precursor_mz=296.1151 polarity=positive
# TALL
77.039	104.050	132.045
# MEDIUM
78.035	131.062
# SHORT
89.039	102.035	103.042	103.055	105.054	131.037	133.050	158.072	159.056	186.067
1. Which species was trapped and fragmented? [M+H]+
2. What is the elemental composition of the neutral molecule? C15H13N5O2
3. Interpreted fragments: 186.067 C10H8N3O+, 132.045 C8H6NO+, 104.050 C7H6N+, 78.035 C5H4N+, 77.039 C6H5+
4. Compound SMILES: Cc1cc(-n2cncn2)ccc1C(=O)Nc1cnccc1O
5. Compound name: N-(4-hydroxypyridin-3-yl)-2-methyl-4-(1H-1,2,4-triazol-1-yl)benzamide
6. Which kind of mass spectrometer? Bruker timsTOF Pro 2
7. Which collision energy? 60 eV
8. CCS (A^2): 175.6
